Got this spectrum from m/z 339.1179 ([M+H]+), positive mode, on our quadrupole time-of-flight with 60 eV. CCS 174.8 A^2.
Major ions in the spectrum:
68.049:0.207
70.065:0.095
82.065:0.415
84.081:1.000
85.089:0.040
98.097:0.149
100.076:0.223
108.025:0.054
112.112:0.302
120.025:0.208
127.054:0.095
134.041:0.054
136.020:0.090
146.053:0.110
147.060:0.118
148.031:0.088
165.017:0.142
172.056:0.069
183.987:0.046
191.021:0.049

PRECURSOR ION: C16H20FN2O3S+
FRAGMENTS: 112.112 C7H14N+, 84.081 C5H10N+, 82.065 C5H8N+
FORMULA: C16H19FN2O3S
RDBE: 8
SMILES: N#Cc1cc(F)ccc1S(=O)(=O)N1CCC(OC2CCC2)CC1
